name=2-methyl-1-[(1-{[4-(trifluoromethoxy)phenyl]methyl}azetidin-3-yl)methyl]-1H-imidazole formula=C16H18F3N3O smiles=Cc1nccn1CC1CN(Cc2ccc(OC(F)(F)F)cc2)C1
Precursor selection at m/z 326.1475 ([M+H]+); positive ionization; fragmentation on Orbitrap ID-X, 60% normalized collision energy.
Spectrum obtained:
[68.9945,2]
[82.0648,2]
[83.0600,5]
[109.0444,8]
[123.0913,25]
[175.0365,100]
